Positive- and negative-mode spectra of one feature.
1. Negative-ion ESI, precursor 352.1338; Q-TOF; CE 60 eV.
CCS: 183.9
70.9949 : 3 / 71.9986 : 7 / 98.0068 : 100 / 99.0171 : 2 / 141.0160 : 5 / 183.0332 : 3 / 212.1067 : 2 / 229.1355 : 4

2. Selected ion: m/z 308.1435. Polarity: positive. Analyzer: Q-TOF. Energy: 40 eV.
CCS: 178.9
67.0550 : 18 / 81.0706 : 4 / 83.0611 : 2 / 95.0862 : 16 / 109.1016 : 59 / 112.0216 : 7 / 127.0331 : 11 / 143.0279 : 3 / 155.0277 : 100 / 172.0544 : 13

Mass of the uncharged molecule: 307.1356 from 352.1338 as [M+HCOO]-, 307.1362 from 308.1435 as [M+H]+.
Q: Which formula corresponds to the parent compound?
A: C15H21N3O2S
Q: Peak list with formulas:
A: from the [M+H]+ precursor, 172.0544 C6H10N3OS+; 155.0277 C6H7N2OS+; 109.1016 C8H13+; 95.0862 C7H11+; 67.0550 C5H7+
Q: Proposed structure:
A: Cc1nc(CNC(=O)CC2CC3CCC2C3)sc1C(N)=O
